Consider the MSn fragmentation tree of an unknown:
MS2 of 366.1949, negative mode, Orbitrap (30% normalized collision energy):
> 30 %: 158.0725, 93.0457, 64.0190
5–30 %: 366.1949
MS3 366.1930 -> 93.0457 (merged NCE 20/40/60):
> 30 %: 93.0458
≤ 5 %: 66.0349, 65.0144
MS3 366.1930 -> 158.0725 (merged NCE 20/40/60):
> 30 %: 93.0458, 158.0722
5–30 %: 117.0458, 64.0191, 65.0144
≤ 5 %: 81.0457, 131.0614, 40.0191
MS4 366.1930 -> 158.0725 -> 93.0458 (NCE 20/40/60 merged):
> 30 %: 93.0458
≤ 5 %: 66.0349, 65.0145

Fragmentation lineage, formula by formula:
C20H24N5O2- -(C15H19N3O2)-> C5H5N2-
C20H24N5O2- -(C11H16N2O2)-> C9H8N3- -(C4H3N)-> C5H5N2-
Ionized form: [M-H]-. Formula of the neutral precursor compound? C20H25N5O2. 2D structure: Cc1c(C(=O)NC2CCN(C(=O)C3CC3)CC2C)cnn1-c1ccncc1. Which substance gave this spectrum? N-(1-cyclopropanecarbonyl-3-methylpiperidin-4-yl)-5-methyl-1-(pyridin-4-yl)-1H-pyrazole-4-carboxamide.
